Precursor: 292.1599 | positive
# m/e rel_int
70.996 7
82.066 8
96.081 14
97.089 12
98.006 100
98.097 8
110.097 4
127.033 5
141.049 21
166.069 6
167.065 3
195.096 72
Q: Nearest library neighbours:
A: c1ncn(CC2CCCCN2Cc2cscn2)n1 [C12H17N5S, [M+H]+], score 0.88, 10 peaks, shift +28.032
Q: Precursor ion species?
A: [M+H]+
Q: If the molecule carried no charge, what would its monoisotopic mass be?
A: 291.1518
Q: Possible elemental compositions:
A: C11H22FN5OS (-1.0 ppm), C14H21N5S (+2.9 ppm), C12H23FN3O2P (+4.9 ppm), C6H17F4N9 (-5.8 ppm), C16H19F2N3 (-7.1 ppm); 15 CHNOPSFCl formulas within 10 ppm
Q: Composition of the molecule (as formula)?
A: C14H21N5S
Q: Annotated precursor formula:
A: C14H22N5S+
Q: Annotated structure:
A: Cc1nc(C)n(CC2CCCCN2Cc2cscn2)n1
Q: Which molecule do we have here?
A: 2-[(3,5-dimethyl-1H-1,2,4-triazol-1-yl)methyl]-1-[(1,3-thiazol-4-yl)methyl]piperidine
Q: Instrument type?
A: Bruker timsTOF Pro 2
Q: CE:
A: 40 eV
Q: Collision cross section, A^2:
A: 165.5
